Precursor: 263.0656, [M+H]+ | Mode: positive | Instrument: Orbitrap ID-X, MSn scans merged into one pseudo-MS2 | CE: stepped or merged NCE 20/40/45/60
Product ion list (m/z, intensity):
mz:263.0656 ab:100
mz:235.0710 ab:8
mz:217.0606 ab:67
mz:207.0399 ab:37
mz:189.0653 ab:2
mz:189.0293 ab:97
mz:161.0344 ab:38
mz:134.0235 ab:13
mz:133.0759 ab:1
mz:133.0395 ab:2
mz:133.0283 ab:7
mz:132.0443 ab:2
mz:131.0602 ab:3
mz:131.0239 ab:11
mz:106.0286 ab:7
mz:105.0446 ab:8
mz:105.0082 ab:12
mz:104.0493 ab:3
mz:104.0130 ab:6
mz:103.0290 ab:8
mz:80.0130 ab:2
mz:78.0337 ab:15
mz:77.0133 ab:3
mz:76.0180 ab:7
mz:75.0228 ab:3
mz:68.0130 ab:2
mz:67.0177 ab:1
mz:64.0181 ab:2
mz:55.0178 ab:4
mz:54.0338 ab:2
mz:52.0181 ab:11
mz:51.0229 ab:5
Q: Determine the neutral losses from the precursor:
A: CO (carbon monoxide) to 235.0710, CH2O2 (formic acid (or H2O + CO)) to 217.0606
Q: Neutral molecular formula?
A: C12H10N2O5
Q: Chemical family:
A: Benzodiazines
Q: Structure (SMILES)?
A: CCn1nc(C(=O)O)c(=O)c2cc3c(cc21)OCO3
Q: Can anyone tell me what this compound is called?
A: cinoxacin
